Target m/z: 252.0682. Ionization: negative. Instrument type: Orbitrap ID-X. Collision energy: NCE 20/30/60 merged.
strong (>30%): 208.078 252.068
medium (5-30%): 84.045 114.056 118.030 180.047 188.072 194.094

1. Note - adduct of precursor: [M-H]-
2. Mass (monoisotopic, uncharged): 253.0750
3. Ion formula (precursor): C12H11FNO4-
4. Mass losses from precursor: CO2 (carbon dioxide) to 208.078
5. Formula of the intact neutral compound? C12H12FNO4
6. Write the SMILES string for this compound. O=C(O)c1ccc(F)c(NC(=O)C2CCCO2)c1
7. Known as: 4-fluoro-3-[(2S)-oxolane-2-amido]benzoic acid
